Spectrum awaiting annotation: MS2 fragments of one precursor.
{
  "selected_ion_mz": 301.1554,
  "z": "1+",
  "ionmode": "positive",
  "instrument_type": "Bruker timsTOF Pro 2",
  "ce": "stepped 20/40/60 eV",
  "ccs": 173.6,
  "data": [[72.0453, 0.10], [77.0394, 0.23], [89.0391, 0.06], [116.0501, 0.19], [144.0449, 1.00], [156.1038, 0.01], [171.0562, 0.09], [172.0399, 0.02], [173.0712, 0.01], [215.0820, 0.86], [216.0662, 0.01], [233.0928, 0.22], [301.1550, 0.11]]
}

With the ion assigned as [M+H]+, the free molecule has mass 301.1554 - 1.0073 = 300.1481.
We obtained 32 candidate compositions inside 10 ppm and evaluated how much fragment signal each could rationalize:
C17H20N2O3 +2.4 ppm, 100%
C12H21ClN6O +5.3 ppm, 53%
C11H21N6O2P +5.9 ppm, 60%
C10H17FN8O2 +7.6 ppm, 59%
Preferred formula C17H20N2O3 -- +2.4 ppm, RDBE 9, strongest fragment support.
Fragment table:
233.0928 C12H13N2O3+, loss of C5H8
215.0820 C12H11N2O2+, loss of C5H10O
171.0562 C10H7N2O+, loss of C7H14O2
144.0449 C9H6NO+, loss of C8H15NO2
116.0501 C8H6N+, loss of C9H15NO3
77.0394 C6H5+, loss of C11H16N2O3; phenyl
72.0453 C3H6NO+, loss of C14H15NO2
Assigned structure c1cccc(-c2cc(C(=O)N3CCOCC3(C)CC)on2)c1; molecular formula C17H20N2O3.
Note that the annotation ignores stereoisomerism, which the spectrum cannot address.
